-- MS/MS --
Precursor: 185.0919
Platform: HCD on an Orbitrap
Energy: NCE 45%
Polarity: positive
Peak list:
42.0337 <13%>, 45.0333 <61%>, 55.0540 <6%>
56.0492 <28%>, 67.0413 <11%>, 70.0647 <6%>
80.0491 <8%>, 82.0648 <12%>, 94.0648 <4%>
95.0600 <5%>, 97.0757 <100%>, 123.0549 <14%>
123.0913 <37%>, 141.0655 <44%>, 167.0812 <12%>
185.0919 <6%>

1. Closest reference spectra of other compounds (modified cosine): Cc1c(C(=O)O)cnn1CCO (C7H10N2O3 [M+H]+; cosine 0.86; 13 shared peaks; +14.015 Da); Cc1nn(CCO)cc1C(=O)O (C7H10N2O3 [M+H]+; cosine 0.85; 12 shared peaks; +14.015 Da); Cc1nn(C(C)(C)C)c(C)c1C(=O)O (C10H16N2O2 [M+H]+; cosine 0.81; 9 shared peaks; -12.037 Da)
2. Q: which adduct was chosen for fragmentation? [M+H]+
3. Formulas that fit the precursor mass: C6H14F2N2S (+0.3 ppm), C8H12N2O3 (-0.9 ppm)
4. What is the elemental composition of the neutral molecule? C8H12N2O3
5. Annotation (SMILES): Cc1nn(CCO)c(C)c1C(=O)O
